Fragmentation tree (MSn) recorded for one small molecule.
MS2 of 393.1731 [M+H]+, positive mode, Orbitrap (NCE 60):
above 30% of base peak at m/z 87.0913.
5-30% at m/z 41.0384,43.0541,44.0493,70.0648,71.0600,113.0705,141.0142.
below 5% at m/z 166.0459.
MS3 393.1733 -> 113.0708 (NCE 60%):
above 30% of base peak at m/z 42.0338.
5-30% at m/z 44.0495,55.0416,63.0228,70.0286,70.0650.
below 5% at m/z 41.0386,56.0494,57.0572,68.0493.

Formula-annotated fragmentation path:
C19H23F2N4O3+ -(C14H14F2N2O2)-> C5H9N2O+
Top-ranked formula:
C19H22F2N4O3
Write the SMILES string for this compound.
CC(C)C(=O)N1CCN(C(=O)NCc2cc(-c3ccc(F)cc3F)on2)CC1
